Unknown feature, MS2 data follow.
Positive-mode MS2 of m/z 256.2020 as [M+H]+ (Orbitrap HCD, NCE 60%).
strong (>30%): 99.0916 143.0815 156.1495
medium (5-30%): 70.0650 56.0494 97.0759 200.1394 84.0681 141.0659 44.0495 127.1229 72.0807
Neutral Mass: 255.1947
Precursor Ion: C13H26N3O2+
Fragments: 200.1394 C9H18N3O2+, 156.1495 C8H18N3+, 143.0815 C6H11N2O2+, 99.0916 C5H11N2+, 97.0759 C5H9N2+, 84.0681 C4H8N2+, 70.0650 C4H8N+, 56.0494 C3H6N+
Neutral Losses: C4H8 (butene) to 200.1394; C5H8O2 (C5H8O2 (Boc group as isobutene + CO2)) to 156.1495
Formula: C13H25N3O2
Rdbe: 3
Groups: secondary amine, tertiary amine, carbamate, piperazine
Smiles: CC(C)(C)OC(=O)N1CCN(CC2CNC2)CC1
